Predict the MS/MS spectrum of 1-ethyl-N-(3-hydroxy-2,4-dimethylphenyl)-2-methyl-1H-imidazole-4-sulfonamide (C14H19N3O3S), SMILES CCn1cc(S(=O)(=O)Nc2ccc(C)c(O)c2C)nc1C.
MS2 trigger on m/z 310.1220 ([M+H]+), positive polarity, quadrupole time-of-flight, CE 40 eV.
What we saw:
94.066   4
108.081   4
109.089   2
111.093   4
120.081   5
122.061   15
136.077   28
137.084   100
